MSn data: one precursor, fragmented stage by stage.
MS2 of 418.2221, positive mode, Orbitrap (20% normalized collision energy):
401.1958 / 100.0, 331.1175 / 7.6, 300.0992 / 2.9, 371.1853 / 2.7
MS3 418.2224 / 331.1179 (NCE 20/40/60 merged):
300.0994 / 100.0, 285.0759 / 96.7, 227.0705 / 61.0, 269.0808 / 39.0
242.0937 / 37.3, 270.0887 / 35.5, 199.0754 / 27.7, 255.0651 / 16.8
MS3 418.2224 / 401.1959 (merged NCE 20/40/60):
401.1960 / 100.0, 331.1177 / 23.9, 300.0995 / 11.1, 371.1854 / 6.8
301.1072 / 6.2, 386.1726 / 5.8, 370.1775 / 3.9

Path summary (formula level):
C23H32NO6+, minus C5H13N gives C18H19O6+
C23H32NO6+, minus H3N gives C23H29O6+
1. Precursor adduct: [M+NH4]+
2. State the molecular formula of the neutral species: C23H28O6
3. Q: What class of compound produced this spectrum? Hydrolyzable tannins
4. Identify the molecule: Schisandrin B
5. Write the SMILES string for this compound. COc1cc2c(c(OC)c1OC)-c1c(cc3c(c1OC)OCO3)CC(C)C(C)C2
6. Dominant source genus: Schisandra
